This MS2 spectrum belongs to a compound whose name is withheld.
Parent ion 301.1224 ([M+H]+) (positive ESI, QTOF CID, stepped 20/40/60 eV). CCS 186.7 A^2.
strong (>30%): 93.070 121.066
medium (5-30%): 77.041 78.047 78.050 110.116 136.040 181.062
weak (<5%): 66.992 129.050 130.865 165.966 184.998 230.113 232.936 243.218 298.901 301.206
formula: C13H20N2O4S
name: 2-methanesulfonamido-2-methyl-N-(4,5,6,7-tetrahydro-1-benzofuran-4-yl)propanamide
smiles: CC(C)(NS(C)(=O)=O)C(=O)NC1CCCc2occc21
